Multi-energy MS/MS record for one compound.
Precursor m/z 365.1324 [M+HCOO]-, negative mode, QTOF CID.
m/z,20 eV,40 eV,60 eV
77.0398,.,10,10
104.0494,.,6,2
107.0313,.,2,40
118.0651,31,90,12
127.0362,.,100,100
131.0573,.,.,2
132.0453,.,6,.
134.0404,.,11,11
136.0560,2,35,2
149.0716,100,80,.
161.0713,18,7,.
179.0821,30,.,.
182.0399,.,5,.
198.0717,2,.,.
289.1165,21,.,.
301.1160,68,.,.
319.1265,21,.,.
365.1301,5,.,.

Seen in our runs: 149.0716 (C8H9N2O-) tops the low-energy scan, 127.0362 (C7H5F2-) tops the high-energy scan.
formula: C17H18F2N2O2
smiles: Fc1ccc(F)c(CCNC(=O)NC(CO)c2ccccc2)c1
